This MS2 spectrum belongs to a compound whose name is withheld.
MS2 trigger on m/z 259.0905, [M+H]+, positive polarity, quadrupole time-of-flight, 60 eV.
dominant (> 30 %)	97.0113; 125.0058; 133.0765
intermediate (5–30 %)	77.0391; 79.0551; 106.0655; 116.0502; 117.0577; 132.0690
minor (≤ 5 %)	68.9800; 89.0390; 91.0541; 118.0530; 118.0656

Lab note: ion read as [M+H]+, so M = 259.0905 - 1.0073 = 258.0832 Da.
Even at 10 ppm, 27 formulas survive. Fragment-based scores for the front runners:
C14H14N2OS +2.1 ppm, 100%
C11H15FN2O2S -2.3 ppm, 100%
C11H12F2N2O3 +6.3 ppm, 99%
C7H11FN8S +8.1 ppm, 100%
Tie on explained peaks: C14H14N2OS vs C7H11FN8S. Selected C14H14N2OS at +2.1 ppm, RDBE 9.
Which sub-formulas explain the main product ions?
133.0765 C8H9N2+, loss of C6H6OS
132.0690 C8H8N2+, loss of C6H7OS
125.0058 C6H5OS+, loss of C8H10N2
118.0656 C8H8N+, loss of C6H7NOS
117.0577 C8H7N+, loss of C6H8NOS
116.0502 C8H6N+, loss of C6H9NOS
106.0655 C7H8N+, loss of C7H7NOS
97.0113 C5H5S+, loss of C9H10N2O
77.0391 C6H5+, loss of C8H10N2OS; phenyl
Identified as N-(2,3-dihydro-1H-indol-5-yl)-5-methylthiophene-2-carboxamide (C14H14N2OS); SMILES: Cc1ccc(C(=O)Nc2ccc3c(c2)CCN3)s1
